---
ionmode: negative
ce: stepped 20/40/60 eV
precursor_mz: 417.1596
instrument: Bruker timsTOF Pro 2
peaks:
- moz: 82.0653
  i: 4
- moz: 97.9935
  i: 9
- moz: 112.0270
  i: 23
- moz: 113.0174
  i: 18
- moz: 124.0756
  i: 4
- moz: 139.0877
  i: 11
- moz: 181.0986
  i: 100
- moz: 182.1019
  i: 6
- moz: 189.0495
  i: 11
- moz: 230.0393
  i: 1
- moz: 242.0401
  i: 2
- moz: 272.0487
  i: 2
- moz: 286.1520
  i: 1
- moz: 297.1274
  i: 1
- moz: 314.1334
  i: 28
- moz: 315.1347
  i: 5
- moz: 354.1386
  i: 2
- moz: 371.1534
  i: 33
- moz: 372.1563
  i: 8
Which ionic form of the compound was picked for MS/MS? [M+HCOO]-. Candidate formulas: C18H26ClFN2O3 (-0.5 ppm), C14H25ClN8S (+0.7 ppm), C19H24N4O2S (-1.6 ppm), C10H26FN8O2PS (-1.9 ppm), C16H22F6N2O (-6.0 ppm); 82 CHNOPSFCl formulas within 10 ppm. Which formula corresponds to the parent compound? C19H24N4O2S. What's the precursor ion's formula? C20H25N4O4S-. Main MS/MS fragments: 371.1534 C19H23N4O2S-, 314.1334 C17H20N3OS-, 181.0986 C9H13N2O2-. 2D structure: S(C)c1nccn1-c1cccc(C(=O)N(CC(=C)CC)CC(=O)NC)c1.
